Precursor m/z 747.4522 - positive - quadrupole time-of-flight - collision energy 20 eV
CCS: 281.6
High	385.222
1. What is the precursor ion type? [2M+Na]+
2. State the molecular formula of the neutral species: C19H30N4O3
3. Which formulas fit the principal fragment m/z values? 385.222 C19H30N4NaO3+
